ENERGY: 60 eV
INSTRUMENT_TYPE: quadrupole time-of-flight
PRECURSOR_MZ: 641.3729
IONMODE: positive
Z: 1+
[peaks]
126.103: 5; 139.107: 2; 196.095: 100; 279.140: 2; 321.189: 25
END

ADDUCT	[2M+H]+
FORMULA	C14H23F3N4O
SMILES	CCCn1c(C)nnc1CN1CC(C(F)(F)F)OC(C)(C)C1
